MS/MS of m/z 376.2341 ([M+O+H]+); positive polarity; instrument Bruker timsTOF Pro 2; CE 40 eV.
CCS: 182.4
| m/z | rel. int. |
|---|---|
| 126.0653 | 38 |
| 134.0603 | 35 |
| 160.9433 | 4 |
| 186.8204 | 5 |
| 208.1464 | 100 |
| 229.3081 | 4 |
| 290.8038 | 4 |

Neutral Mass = 359.2321
Formula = C19H29N5O2
Fragments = 208.1464 C11H18N3O+, 134.0603 C8H8NO+, 126.0653 C5H8N3O+
Smiles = Cc1cc(C(=O)NC2CCCCC2Cc2nn(C)c(=O)n2C)c(C)n1C
